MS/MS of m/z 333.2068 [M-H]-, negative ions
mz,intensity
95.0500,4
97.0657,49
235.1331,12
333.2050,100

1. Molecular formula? C20H30O4
2. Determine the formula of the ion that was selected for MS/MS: C20H29O4-
3. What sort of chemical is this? Organic oxygen compounds > Organooxygen compounds > Alcohols and polyols
4. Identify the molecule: challenge-153
5. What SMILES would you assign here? C=CC1(C)CC(O)C2(CCC3C(C)(C(=O)O)CCCC3(C)C2=O)C1
6. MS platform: Orbitrap ID-X
7. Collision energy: merged NCE 20/45/60
